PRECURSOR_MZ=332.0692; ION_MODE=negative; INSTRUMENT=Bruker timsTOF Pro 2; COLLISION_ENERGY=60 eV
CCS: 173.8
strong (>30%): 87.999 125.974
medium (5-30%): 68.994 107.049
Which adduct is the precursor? [M-H]-. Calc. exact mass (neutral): 333.0759. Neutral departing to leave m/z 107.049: C6H6F3N3OS. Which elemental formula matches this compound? C13H14F3N3O2S. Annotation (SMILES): COc1ccc(OC)c(CNc2nnc(CC(F)(F)F)s2)c1.
